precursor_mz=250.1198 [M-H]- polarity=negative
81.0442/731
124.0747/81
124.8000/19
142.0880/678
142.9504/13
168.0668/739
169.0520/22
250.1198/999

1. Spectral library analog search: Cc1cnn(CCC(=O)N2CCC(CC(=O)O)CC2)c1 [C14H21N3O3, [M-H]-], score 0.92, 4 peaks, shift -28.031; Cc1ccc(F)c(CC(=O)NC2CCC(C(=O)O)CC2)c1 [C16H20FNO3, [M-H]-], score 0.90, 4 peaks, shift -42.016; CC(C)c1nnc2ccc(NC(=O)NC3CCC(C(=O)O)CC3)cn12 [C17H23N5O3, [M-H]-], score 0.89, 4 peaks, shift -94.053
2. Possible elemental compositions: C12H17N3O3 (+0.3 ppm), C9H18FN3O4 (-4.2 ppm), C10H14FN7 (-9.5 ppm); 8 CHNOPSFCl formulas within 10 ppm
3. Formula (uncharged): C12H17N3O3
4. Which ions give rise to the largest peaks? 168.0668 C8H10NO3-, 142.0880 C7H12NO2-, 81.0442 C4H5N2-
5. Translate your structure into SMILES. Cc1[nH]ncc1C(=O)NC1CCC(C(=O)O)CC1
6. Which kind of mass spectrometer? Bruker timsTOF Pro 2
7. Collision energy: 20/40/60 eV combined
